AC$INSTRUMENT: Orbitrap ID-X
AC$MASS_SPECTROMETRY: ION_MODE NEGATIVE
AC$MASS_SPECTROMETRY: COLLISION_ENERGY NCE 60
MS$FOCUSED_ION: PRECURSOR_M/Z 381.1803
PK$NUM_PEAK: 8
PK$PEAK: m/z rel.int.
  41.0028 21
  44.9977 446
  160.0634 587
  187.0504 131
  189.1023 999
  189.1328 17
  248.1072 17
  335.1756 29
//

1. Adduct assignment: [M+HCOO]-
2. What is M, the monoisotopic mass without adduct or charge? 336.1838
3. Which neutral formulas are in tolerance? C14H29FN4S2 (+1.0 ppm), C16H24F4N2O (-1.1 ppm), C15H29ClN2O4 (+1.5 ppm), C18H28ClF3 (-3.2 ppm), C21H24N2O2 (-5.0 ppm); 15 CHNOPSFCl formulas within 5 ppm
4. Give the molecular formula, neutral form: C21H24N2O2
5. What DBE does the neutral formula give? 11
6. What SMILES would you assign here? CCN1C(=O)CCc2cc(NC(=O)CCCc3ccccc3)ccc21
7. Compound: N-(1-ethyl-2-oxo-1,2,3,4-tetrahydroquinolin-6-yl)-4-phenylbutanamide
